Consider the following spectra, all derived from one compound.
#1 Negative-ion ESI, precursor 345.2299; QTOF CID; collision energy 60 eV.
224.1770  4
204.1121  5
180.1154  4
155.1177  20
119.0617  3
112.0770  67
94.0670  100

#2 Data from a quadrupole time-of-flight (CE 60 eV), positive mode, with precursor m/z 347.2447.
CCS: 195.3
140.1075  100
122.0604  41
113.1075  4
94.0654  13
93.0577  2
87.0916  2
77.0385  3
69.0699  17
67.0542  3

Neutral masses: 346.2372 from 345.2299 as [M-H]-; 346.2374 from 347.2447 as [M+H]+.
1. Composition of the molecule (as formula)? C19H30N4O2
2. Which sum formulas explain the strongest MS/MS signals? from the [M+H]+ precursor, 140.1075 C8H14NO+; 122.0604 C7H8NO+; 113.1075 C6H13N2+; 94.0654 C6H8N+; 69.0699 C5H9+
3. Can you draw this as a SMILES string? Cc1cc(C)c(C(=O)N2CCN(CCNC(=O)C3CCCC3)CC2)[nH]1
